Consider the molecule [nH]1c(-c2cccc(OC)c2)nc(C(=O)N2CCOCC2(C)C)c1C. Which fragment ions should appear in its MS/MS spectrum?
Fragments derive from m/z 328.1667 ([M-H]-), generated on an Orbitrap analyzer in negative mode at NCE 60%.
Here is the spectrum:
41.998:35[CNO-] 118.030:114 144.069:195[C9H8N2-] 171.057:25[C10H7N2O-] 172.064:999[C10H8N2O-] 185.072:35[C11H9N2O-] 186.080:125[C11H10N2O-] 187.088:256[C11H11N2O-] 199.052:47[C11H7N2O2-] 200.059:40[C11H8N2O2-] 212.083:24[C12H10N3O-] 241.086:77 256.110:24[C14H14N3O2-] 313.144:22[C17H19N3O3-]
